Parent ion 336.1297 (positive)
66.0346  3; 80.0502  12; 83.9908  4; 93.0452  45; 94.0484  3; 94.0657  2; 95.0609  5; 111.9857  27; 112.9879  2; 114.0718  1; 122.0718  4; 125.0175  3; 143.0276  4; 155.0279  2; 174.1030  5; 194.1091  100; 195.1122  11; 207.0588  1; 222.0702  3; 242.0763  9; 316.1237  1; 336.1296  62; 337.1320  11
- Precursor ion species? [M+H]+
- Which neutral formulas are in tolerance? C13H25Cl2F2NO2 (-1.8 ppm), C15H18FN5OS (+2.4 ppm), C10H24F2N3O3PS (-5.9 ppm), C11H20F3NO7 (+9.7 ppm); 58 CHNOPSFCl formulas within 10 ppm
- Formula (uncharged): C15H18FN5OS
- Ring/double-bond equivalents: 9
- Groups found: amide, tertiary amine, pyrrolidine, thiazole, pyrimidine
- Give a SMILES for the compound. CN(CC1CC(F)CN1Cc1cncnc1)C(=O)c1cscn1
- Which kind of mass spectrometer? Bruker timsTOF Pro 2
- Collision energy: 20/40/60 eV combined
- CCS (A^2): 172.1
